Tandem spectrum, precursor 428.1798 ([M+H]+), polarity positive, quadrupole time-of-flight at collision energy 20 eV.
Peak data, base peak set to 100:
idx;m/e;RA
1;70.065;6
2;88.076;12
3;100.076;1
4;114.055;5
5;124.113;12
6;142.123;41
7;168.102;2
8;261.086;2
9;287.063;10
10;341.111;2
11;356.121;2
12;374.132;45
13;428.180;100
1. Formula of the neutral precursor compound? C20H24F3N3O4
2. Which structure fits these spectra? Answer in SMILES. O=C(NC1CCN(c2cccc(OC(F)(F)F)c2)C1=O)N1CCC(OCC2CC2)C1
3. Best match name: 3-(cyclopropylmethoxy)-N-{2-oxo-1-[3-(trifluoromethoxy)phenyl]pyrrolidin-3-yl}pyrrolidine-1-carboxamide
